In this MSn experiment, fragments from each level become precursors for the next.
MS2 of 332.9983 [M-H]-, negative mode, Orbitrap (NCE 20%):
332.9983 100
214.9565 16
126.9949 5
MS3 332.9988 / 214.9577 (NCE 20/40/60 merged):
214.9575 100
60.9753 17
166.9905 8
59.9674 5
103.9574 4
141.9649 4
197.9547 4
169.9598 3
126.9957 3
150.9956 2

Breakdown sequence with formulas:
C16H10ClO4S-, minus C8H6O gives C8H4ClO3S-
Question: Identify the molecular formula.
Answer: C16H11ClO4S
Question: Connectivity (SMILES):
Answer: O=C(CS(=O)(=O)c1ccc(Cl)cc1)c1cc2ccccc2o1
